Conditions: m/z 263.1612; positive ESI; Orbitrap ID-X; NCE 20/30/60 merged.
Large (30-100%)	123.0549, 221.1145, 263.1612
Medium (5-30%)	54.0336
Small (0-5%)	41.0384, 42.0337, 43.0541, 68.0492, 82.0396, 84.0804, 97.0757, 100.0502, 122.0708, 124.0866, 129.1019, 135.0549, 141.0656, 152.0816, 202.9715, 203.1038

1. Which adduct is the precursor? [M+H]+
2. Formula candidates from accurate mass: C12H18N6O (-1.1 ppm), C14H21F3O (-2.0 ppm), C17H20F2 (+2.4 ppm); 6 CHNOPSFCl formulas within 5 ppm
3. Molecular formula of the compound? C12H18N6O
4. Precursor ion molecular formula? C12H19N6O+
5. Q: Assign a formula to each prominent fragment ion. 221.1145 C9H13N6O+; 203.1038 C9H11N6+; 123.0549 C6H7N2O+
6. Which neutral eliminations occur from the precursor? C3H6 (propene) to 221.1145
7. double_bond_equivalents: 7
8. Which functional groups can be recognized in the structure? amide, pyrazole
9. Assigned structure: c1(C)cc(C(=O)NCc2nncn2C(C)C)n(C)n1
10. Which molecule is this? 1,3-dimethyl-N-{[4-(propan-2-yl)-4H-1,2,4-triazol-3-yl]methyl}-1H-pyrazole-5-carboxamide
